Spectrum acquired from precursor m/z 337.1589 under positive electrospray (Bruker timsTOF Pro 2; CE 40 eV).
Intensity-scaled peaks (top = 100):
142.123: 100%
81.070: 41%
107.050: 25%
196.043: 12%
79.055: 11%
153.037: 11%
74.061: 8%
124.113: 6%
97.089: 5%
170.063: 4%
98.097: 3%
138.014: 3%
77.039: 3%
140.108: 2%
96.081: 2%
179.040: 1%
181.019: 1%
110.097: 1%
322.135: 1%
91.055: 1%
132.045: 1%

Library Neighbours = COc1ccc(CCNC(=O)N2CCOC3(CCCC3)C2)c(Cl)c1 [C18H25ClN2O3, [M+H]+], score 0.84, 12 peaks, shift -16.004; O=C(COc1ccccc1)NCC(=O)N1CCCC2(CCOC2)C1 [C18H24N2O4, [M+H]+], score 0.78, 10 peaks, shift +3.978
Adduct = [M+H]+
Formula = C17H24N2O3S
Precursor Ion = C17H25N2O3S+
Fragments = 196.043 C9H10NO2S+, 142.123 C8H16NO+, 107.050 C7H7O+, 81.070 C6H9+, 79.055 C6H7+
Smiles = CS(=O)c1ccc(CNC(=O)N2CCOC3(CCCC3)C2)cc1
Name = N-[(4-methanesulfinylphenyl)methyl]-6-oxa-9-azaspiro[4.5]decane-9-carboxamide
